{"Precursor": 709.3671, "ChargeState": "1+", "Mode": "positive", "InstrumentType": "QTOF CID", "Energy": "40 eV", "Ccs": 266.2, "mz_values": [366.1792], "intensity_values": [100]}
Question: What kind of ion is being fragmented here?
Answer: [2M+Na]+
Question: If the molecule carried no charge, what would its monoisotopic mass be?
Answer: 343.1896
Question: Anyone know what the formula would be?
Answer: C19H25N3O3
